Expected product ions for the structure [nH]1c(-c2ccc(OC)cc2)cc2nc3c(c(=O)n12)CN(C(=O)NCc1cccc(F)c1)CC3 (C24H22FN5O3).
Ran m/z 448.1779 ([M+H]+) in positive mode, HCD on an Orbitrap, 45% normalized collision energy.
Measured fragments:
abundant, over 30% | 268.1079, 280.1081, 323.1138
less abundant, 5 to 30% | 109.0445, 148.1117, 252.1080, 295.1187, 297.1347
